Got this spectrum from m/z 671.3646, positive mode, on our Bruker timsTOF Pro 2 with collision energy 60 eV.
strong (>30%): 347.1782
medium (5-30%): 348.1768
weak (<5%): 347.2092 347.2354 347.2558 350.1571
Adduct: [2M+Na]+
Neutral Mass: 324.1871
Formula: C17H28N2O2S
